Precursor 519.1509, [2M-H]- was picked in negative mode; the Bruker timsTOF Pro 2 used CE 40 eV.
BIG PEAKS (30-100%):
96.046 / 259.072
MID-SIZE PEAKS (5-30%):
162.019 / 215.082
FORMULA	C13H12N2O4
SMILES	Cc1cc(CC(=O)Nc2cccc(C(=O)O)c2)no1
